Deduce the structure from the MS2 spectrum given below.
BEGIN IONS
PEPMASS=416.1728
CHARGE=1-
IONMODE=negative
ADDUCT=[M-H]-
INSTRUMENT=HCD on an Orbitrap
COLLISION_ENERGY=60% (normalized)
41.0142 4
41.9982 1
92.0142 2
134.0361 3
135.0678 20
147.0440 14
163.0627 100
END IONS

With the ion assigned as [M-H]-, the free molecule has mass 416.1728 + 1.0073 = 417.1801.
5 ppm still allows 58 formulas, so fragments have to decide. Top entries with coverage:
C23H23N5O3 0.0 ppm, 100%
C15H27N7O5S +1.5 ppm, 100%
C18H24ClN9O +2.0 ppm, 100%
C17H29Cl2N7O -2.4 ppm, 100%
Fragment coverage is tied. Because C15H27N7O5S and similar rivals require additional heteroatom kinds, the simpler C23H23N5O3 is chosen (0.0 ppm; RDBE 15).
With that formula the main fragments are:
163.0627 C7H7N4O-, loss of C16H15NO2
147.0440 C7H5N3O-, loss of C16H17N2O2
135.0678 C6H7N4-, loss of C17H15NO3
41.0142 CHN2-, loss of C22H21N3O3
Annotation: c1cc(C)ccc1C(NC(=O)NCc1nc(-c2ccco2)n[nH]1)c1ccc(OC)cc1, C23H23N5O3
